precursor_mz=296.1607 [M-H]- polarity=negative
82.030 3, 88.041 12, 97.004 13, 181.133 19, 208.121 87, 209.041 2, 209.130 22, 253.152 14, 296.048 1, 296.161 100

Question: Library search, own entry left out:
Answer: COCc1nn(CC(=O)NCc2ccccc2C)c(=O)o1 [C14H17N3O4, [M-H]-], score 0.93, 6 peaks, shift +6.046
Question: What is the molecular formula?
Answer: C14H23N3O4
Question: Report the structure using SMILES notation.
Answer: O(C)Cc1nn(CC(=O)NC2CCCC(C)C2C)c(=O)o1
Question: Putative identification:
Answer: N-(2,3-dimethylcyclohexyl)-2-[5-(methoxymethyl)-2-oxo-2,3-dihydro-1,3,4-oxadiazol-3-yl]acetamide
Question: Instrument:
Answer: Bruker timsTOF Pro 2
Question: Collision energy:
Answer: stepped 20/40/60 eV
Question: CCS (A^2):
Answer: 176.2
